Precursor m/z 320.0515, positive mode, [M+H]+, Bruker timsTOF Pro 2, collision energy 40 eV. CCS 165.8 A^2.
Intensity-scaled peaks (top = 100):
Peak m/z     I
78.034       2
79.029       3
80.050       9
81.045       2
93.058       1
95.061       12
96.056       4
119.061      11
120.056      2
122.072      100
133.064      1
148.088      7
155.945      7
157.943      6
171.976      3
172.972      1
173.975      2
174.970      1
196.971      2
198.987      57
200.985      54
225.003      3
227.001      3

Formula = C13H14BrN5
Smiles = Brc1ccc(N2CCN(c3ncccn3)CC2)nc1
